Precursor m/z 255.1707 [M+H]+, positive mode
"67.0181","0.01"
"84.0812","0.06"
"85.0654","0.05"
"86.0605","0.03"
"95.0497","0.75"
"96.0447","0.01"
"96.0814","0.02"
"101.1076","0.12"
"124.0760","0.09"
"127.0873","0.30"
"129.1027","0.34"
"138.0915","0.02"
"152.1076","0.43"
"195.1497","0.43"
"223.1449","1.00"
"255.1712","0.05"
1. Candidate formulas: C13H22N2O3 (+1.5 ppm), C7H23N6O2P (+5.6 ppm), C11H19FN6 (-8.3 ppm), C13H25ClF2 (+8.4 ppm); 8 CHNOPSFCl formulas within 10 ppm
2. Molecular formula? C13H22N2O3
3. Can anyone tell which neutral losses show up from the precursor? CH4O (methanol) to 223.1449
4. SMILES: COC1(CC(=O)N2CCCNC(=O)C2C)CCC1
5. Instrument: Bruker timsTOF Pro 2
6. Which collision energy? stepped 20/40/60 eV
7. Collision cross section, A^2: 153.7
